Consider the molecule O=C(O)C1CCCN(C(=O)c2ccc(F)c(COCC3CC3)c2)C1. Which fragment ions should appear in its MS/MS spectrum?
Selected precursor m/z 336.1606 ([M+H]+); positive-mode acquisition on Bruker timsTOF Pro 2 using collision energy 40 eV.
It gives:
109.0451|24.0
137.0402|100.0
153.0351|4.8
207.0822|27.3
Collision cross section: 181.3
